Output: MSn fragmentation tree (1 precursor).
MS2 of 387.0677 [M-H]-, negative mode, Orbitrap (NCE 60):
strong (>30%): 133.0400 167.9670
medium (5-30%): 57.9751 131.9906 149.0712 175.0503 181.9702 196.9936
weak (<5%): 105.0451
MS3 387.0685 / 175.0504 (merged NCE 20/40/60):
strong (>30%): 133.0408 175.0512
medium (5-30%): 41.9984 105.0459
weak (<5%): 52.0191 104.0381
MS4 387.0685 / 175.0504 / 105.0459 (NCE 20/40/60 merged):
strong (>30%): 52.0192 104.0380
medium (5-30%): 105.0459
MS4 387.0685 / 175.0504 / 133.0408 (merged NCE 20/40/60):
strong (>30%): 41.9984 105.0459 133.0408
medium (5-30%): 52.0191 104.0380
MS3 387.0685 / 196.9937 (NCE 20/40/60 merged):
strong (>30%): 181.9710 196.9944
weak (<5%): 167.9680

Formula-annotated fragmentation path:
C18H16ClN4O2S-, minus C9H9ClN2S gives C9H7N2O2-, minus C3H2O2 gives C6H5N2-
C18H16ClN4O2S-, minus C9H9ClN2S gives C9H7N2O2-, minus C2H2O gives C7H5N2O-
C18H16ClN4O2S-, minus C10H10N2O2 gives C8H6ClN2S-
1. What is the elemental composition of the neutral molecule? C18H17ClN4O2S
2. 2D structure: CC(=O)Nc1ccc(NC(=O)CN(C)c2nc3c(Cl)cccc3s2)cc1
